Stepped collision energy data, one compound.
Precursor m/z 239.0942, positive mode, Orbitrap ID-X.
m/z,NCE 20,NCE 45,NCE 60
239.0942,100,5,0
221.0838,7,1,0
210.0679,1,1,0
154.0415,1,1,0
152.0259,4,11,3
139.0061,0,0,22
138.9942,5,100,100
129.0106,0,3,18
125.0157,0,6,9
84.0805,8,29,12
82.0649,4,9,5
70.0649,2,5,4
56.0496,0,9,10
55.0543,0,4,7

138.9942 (C7H4ClO+) becomes the base peak at high energy, while 239.0942 (C12H16ClN2O+) holds that role at low energy.
How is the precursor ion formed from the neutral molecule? [M+H]+. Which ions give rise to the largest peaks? 152.0259 C8H7ClN+; 138.9942 C7H4ClO+; 84.0805 C5H10N+; 56.0496 C3H6N+. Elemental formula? C12H15ClN2O. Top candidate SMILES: O=C(NCC1CCNC1)c1cccc(Cl)c1. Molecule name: 3-Chloro-N-(pyrrolidin-3-ylmethyl)benzamide.
